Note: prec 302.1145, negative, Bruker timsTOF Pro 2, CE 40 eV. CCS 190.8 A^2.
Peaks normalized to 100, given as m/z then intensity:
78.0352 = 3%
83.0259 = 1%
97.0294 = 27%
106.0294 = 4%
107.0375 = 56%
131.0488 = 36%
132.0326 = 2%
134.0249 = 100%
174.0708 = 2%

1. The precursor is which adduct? [M-H]-
2. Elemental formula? C15H17N3O4
3. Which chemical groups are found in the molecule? amide; alcohol; benzene ring
4. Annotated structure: C1(O)(C(=O)Nc2ccc(OCc3noc(C)n3)cc2)CCC1
